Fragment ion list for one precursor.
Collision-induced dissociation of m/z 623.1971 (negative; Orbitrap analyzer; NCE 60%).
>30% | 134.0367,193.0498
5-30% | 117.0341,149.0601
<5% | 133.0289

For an [M-H]- ion, the uncharged species has mass 623.1971 + 1.0073 = 624.2044 Da.
Against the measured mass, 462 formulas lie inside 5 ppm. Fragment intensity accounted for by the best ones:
C34H38ClO7P 0.0 ppm, 100%
C27H39Cl2F5O6 0.0 ppm, 100%
C23H37N4O14P 0.0 ppm, 100%
C35H38Cl2O6 -0.3 ppm, 100%
C29H36O15 -1.7 ppm, 100%
Rather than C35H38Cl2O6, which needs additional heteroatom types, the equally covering C29H36O15 is selected (-1.7 ppm, RDBE 12).
My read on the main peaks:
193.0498 C10H9O4-, loss of C19H26O11
149.0601 C9H9O2-, loss of C20H26O13
134.0367 C8H6O2-, loss of C21H29O13
133.0289 C8H5O2-, loss of C21H30O13
117.0341 C8H5O-, loss of C21H30O14
Fragment-to-structure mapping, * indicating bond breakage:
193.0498 *OC(=O)C=Cc1ccc(O*)c(OC)c1
149.0601 *C=Cc1ccc(O*)c(OC)c1
134.0367 *C(=O)OCc1ccc(*)cc1
133.0289 *C(=O)OCc1ccc(*)cc1
Name: Bletilloside A; Formula: C29H36O15; SMILES: COc1cc(C=CC(=O)OCc2ccc(OC3OC(CO)C(O)C(O)C3O)cc2)ccc1OC1OC(CO)C(O)C(O)C1O
